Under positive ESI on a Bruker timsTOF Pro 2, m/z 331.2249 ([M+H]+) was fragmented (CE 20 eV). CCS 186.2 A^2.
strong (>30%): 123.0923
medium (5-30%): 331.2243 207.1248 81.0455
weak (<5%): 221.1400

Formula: C17H26N6O
Smiles: CNC(=O)C1CN(Cc2cnn(C(C)C)c2)CC1c1cnn(C)c1
